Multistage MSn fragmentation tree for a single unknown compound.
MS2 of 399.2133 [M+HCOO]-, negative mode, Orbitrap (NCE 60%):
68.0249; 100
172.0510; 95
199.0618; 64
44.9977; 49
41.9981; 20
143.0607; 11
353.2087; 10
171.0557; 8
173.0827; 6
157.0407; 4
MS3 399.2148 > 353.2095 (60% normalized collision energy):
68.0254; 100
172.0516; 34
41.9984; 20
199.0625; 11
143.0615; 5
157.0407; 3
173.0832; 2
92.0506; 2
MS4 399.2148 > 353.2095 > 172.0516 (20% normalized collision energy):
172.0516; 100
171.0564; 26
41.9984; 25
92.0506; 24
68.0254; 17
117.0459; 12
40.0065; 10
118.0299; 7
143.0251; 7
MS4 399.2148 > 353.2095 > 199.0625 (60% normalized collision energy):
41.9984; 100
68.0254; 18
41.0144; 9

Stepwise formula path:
C20H27N6O3- -(CH2O2)-> C19H25N6O- -(C9H18N2)-> C10H7N4O-
1. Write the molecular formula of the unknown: C19H26N6O
2. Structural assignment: O=C(Nc1cccc(Cn2cncn2)c1)N1CCCC(N2CCCC2)C1
